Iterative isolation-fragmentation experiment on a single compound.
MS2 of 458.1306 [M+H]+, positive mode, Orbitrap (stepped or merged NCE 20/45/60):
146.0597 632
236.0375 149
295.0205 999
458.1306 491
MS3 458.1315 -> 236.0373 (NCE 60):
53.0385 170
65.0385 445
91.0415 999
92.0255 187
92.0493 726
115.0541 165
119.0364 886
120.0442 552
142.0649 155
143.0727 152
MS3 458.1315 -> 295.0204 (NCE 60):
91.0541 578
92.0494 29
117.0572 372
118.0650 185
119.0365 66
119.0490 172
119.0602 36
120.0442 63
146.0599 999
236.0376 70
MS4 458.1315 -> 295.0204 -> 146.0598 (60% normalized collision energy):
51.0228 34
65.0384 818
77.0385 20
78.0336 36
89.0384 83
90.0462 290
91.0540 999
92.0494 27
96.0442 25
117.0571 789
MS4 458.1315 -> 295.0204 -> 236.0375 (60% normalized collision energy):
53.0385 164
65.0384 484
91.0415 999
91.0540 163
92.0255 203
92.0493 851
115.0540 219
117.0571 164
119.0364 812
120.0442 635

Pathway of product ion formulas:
C21H24N5O3S2+ -(C9H13N3)-> C12H11N2O3S2+ -(C3H3NO2S2)-> C9H8NO+
C21H24N5O3S2+ -(C9H13N3)-> C12H11N2O3S2+ -(CHNS)-> C11H10NO3S+
FORMULA: C21H23N5O3S2
SMILES: O=C(c1ccc(NC2=NC3CS(=O)(=O)CC3S2)cc1)N1CCN(c2ccccn2)CC1
